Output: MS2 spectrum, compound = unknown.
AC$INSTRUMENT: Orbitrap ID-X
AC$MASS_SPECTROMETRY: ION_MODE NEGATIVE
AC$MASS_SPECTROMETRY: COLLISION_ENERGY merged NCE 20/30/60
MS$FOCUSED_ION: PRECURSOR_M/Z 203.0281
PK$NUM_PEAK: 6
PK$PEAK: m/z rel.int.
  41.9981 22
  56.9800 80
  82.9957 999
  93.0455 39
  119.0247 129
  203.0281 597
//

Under [M-H]-, neutral M equals 203.0281 + 1.0073 = 204.0354 Da.
5 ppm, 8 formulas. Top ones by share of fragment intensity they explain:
C10H8N2OS -1.8 ppm, 100%
C4H7F3N2O4 -2.0 ppm, 80%
C7H6F2N2O3 +3.6 ppm, 94%
C5H11F2O4P -4.5 ppm, 79%
C5H8F4N2S +4.6 ppm, 85%
Record: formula C10H8N2OS; mass accuracy -1.8 ppm; RDBE 8; chosen by fragment support.
Fragment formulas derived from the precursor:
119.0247 C6H3N2O-, loss of C4H4S
93.0455 C5H5N2-, loss of C5H2OS
82.9957 C4H3S-, loss of C6H4N2O
ID: O=C(Nc1cccnc1)c1cccs1  FORMULA: C10H8N2OS
Class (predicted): Thiophene carboxylic acids and derivatives
